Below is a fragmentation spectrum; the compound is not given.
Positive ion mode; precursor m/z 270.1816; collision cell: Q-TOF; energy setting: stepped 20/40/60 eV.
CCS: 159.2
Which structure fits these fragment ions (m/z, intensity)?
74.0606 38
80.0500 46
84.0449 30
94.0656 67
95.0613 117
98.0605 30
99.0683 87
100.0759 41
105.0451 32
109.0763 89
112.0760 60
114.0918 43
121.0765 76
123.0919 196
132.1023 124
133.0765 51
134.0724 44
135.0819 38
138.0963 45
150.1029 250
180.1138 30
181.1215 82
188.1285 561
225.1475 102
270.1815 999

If [M+H]+ is correct, the neutral compound is 270.1816 - 1.0073 = 269.1743 Da.
Against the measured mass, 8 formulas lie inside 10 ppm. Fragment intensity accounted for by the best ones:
C13H23N3O3 +1.4 ppm, 86%
C8H24ClN7O +4.6 ppm, 13%
C7H24N7O2P +5.3 ppm, 44%
C11H20FN7 -7.8 ppm, 35%
Formula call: C13H23N3O3 | +1.4 ppm | RDBE 4
Identify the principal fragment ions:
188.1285 C9H18NO3+, loss of C4H6N2
150.1029 C8H12N3+, loss of C5H12O3
132.1023 C6H14NO2+, loss of C7H10N2O
123.0919 C7H11N2+, loss of C6H13NO3
109.0763 C6H9N2+, loss of C7H15NO3
99.0683 C5H9NO+, loss of C8H15N2O2
95.0613 C5H7N2+, loss of C8H17NO3
Everything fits COCC(O)CN1CCOC(C)(c2cnn(C)c2)C1, a C13H23N3O3 molecule.
